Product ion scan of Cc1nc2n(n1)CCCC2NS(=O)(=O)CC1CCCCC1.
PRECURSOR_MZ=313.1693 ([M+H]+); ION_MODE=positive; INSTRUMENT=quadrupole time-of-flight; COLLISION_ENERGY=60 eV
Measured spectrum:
68.0499 = 62;
69.0453 = 14;
84.0556 = 6;
95.0612 = 4;
123.0673 = 5;
124.0749 = 3;
124.0877 = 3;
136.0881 = 100
Ion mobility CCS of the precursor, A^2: 176.3
